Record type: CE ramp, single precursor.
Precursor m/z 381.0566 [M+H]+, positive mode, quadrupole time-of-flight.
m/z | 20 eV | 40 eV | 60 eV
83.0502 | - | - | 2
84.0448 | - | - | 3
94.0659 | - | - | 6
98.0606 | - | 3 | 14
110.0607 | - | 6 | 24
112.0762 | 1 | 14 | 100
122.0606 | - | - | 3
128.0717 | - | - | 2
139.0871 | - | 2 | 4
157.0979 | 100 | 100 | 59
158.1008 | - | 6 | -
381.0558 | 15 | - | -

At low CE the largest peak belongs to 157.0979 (C7H13N2O2+); by high CE, 112.0762 (C6H10NO+) is largest.
1. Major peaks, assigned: 157.0979 C7H13N2O2+; 112.0762 C6H10NO+; 110.0607 C6H8NO+; 98.0606 C5H8NO+
2. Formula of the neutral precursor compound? C15H17BrN4O3
3. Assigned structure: Brc1ccccc1-c1nnc(CN2CCC(O)(C(N)=O)CC2)o1
